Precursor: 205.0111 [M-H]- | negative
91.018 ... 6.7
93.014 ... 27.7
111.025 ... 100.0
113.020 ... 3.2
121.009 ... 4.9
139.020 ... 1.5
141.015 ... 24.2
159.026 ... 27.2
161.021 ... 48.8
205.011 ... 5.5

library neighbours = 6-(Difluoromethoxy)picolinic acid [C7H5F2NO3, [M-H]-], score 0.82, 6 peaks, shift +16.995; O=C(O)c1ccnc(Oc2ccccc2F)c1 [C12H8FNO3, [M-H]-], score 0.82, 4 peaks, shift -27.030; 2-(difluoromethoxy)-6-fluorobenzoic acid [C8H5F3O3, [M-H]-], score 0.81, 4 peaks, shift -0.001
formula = C8H5F3O3
precursor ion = C8H4F3O3-
fragments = 161.021 C7H4F3O-; 111.025 C6H4FO-; 93.014 C6H2F-
neutral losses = CO2 (carbon dioxide) to 161.021
groups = carboxylic acid; benzene ring; aryl fluoride
smiles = O=C(O)c1ccc(OC(F)F)c(F)c1
name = 4-(difluoromethoxy)-3-fluorobenzoic acid
instrument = Orbitrap ID-X
collision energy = 30% (normalized)
